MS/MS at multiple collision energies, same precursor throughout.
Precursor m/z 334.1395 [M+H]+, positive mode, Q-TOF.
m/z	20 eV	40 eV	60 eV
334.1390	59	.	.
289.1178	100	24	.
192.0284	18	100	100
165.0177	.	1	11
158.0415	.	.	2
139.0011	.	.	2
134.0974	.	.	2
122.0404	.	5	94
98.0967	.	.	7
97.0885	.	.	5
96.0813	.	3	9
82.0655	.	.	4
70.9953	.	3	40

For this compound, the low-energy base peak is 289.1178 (C16H18FN2S+) and the high-energy base peak is 192.0284 (C10H7FNS+).
1. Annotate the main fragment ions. 289.1178 C16H18FN2S+, 192.0284 C10H7FNS+
2. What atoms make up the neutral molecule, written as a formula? C17H20FN3OS
3. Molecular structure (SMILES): CC1(C(N)=O)CCCCN1Cc1csc(-c2ccc(F)cc2)n1
4. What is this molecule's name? 1-{[2-(4-fluorophenyl)-1,3-thiazol-4-yl]methyl}-2-methylpiperidine-2-carboxamide
